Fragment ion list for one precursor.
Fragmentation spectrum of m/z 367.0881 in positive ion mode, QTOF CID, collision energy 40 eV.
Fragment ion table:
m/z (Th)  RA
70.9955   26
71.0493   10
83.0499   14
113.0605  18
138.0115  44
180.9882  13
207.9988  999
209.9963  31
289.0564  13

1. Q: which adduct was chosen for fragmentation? [M+H]+
2. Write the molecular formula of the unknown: C17H19ClN2O3S
3. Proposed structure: O=C(O)CC1(NCc2csc(-c3ccc(Cl)cc3)n2)CCOCC1
4. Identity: 2-[4-({[2-(4-chlorophenyl)-1,3-thiazol-4-yl]methyl}amino)oxan-4-yl]acetic acid
